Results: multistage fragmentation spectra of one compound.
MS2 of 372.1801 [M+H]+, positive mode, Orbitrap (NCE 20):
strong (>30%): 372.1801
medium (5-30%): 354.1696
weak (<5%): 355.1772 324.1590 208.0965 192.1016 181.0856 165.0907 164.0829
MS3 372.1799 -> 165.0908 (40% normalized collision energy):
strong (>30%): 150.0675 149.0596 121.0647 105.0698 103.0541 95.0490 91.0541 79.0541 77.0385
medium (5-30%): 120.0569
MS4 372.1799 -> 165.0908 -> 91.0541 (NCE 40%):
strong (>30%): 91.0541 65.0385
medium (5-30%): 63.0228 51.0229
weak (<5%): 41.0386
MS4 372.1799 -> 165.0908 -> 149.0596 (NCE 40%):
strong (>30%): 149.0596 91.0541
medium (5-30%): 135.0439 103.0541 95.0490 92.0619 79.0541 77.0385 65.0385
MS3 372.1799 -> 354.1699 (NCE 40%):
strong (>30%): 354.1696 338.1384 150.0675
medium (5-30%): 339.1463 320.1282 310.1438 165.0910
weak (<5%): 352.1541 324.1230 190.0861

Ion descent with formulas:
C21H26NO5+ -(C11H13NO3)-> C10H13O2+ -(C3H6O2)-> C7H7+
C21H26NO5+ -(C11H13NO3)-> C10H13O2+ -(CH4)-> C9H9O2+
C21H26NO5+ -(H2O)-> C21H24NO4+
{"formula": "C21H25NO5", "class": "Alkaloids and derivatives / Protoberberine alkaloids and derivatives", "smiles": "COc1cc2c(cc1OC)C1Cc3ccc(OC)c(OC)c3C[N+]1([O-])CC2", "name": "Corynoxidine", "reported_from": "Stephania rotunda, Stephania glabra, Berberis nummularia, Berberis integerrima, among others"}
